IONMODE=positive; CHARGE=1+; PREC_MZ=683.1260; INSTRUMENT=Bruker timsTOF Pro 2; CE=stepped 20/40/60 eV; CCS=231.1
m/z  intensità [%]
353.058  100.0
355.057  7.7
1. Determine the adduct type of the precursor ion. [2M+Na]+
2. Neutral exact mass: 330.0674
3. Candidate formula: C16H14N2O4S
4. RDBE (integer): 11
